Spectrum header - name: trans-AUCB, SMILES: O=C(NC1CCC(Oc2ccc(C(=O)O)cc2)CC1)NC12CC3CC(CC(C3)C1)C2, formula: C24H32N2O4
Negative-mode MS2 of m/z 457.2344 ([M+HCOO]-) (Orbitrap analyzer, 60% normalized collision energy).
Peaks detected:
> 44.9978  2 <CHO2->
> 92.0264  2 <C6H4O->
> 93.0341  100 <C6H5O->
> 136.0163  3 <C7H4O3->
> 137.0241  17 <C7H5O3->
> 234.1128  3 <C13H16NO3->
> 411.2277  2 <C24H31N2O4->
